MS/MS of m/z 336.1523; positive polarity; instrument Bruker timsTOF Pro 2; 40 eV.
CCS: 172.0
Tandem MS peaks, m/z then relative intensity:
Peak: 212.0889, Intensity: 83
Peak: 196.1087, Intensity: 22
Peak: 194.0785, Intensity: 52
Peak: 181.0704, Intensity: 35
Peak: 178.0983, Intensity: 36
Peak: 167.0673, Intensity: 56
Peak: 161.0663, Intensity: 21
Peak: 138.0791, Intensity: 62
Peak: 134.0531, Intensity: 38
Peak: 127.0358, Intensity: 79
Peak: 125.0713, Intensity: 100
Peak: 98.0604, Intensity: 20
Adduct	[M+H]+
Formula	C17H19F2N3O2
Smiles	CCc1cc(O)nc(CN2CC(O)CC2c2cc(F)ccc2F)n1
